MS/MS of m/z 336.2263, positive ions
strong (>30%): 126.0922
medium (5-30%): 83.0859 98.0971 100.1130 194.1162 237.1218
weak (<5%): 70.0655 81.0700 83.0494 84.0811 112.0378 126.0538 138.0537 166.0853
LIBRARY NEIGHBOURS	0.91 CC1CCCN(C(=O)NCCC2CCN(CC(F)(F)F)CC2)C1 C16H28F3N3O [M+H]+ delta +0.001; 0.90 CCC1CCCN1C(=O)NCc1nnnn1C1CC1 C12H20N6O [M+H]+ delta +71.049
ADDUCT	[M+H]+
NEUTRAL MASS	335.2184
FORMULA	C16H28F3N3O
FRAGMENTS	126.0922 C7H12NO+, 98.0971 C6H12N+, 83.0859 C6H11+
RDBE	3
NAME	2-methyl-N-{2-[1-(2,2,2-trifluoroethyl)piperidin-4-yl]ethyl}piperidine-1-carboxamide
SMILES	CC1CCCCN1C(=O)NCCC1CCN(CC(F)(F)F)CC1
INSTRUMENT	Bruker timsTOF Pro 2
COLLISION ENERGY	40 eV
CCS	172.5
